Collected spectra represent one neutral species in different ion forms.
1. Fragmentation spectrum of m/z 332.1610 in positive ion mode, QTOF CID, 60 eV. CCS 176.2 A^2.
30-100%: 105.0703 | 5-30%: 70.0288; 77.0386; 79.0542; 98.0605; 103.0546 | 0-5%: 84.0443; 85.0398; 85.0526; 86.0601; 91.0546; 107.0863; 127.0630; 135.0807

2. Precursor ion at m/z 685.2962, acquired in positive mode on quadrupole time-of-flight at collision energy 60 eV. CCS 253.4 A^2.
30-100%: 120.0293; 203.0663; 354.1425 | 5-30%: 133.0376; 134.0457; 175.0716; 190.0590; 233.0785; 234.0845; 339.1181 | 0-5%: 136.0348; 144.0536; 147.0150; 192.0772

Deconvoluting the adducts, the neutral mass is 331.1537 from 332.1610 as [M+H]+, 331.1535 from 685.2962 as [2M+Na]+.
{"formula": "C17H21N3O4", "fragments": "from the [M+H]+ precursor, 105.0703 C8H9+, 103.0546 C8H7+, 79.0542 C6H7+, 77.0386 C6H5+, 70.0288 C3H4NO+", "smiles": "Cc1nnc(C2COCCN2C(=O)COc2c(C)cccc2C)o1", "name": "2-(2,6-dimethylphenoxy)-1-[3-(5-methyl-1,3,4-oxadiazol-2-yl)morpholin-4-yl]ethan-1-one"}
